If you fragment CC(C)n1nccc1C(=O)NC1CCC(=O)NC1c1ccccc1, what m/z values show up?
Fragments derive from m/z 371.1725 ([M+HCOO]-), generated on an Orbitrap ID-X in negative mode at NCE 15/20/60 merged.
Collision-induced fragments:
abundant: 67.0296 [C3H3N2-],325.1670 [C18H21N4O2-]. less abundant: 41.9981 [CNO-]. low abundance: 44.9977,82.0657 [C5H8N-].
